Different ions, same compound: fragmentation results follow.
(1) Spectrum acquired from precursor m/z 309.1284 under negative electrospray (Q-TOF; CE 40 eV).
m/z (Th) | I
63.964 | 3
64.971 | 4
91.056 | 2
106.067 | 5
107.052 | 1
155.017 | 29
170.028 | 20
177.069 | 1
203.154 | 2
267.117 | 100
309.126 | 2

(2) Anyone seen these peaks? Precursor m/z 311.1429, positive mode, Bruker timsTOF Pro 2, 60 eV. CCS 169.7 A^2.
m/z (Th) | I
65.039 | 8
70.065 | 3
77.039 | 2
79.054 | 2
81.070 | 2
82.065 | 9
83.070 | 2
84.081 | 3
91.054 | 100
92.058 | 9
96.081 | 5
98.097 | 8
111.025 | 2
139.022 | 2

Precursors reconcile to 310.1357 from 309.1284 as [M-H]-, 310.1356 from 311.1429 as [M+H]+.
State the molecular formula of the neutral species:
C15H22N2O3S
Can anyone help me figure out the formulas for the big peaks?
from the [M-H]- precursor, 267.117 C13H19N2O2S-, 170.028 C7H8NO2S-, 155.017 C7H7O2S-, 106.067 C7H8N-, 64.971 HO2S-
Candidate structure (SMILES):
CC(=O)N1CCCC(CNS(=O)(=O)c2ccc(C)cc2)C1
What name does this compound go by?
N-[(1-acetylpiperidin-3-yl)methyl]-4-methylbenzene-1-sulfonamide
